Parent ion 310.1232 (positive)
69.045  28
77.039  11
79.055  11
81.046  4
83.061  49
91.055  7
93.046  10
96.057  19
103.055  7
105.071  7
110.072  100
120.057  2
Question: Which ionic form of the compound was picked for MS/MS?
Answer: [M+H]+
Question: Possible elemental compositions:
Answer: C11H17F6NO2 (-1.4 ppm), C14H19N3O3S (+3.9 ppm), C10H19N3O8 (-4.2 ppm), C15H12FN7 (+6.8 ppm); 39 CHNOPSFCl formulas within 10 ppm
Question: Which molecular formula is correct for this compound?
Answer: C14H19N3O3S
Question: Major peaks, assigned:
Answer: 110.072 C5H8N3+; 96.057 C4H6N3+; 83.061 C4H7N2+; 77.039 C6H5+; 69.045 C3H5N2+
Question: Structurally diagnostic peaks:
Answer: 77.039 = phenyl
Question: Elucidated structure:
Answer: COc1c(C)cc(S(=O)(=O)N(C)c2cnn(C)c2)cc1C
Question: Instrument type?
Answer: Bruker timsTOF Pro 2
Question: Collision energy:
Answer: 60 eV
Question: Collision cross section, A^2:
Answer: 177.8
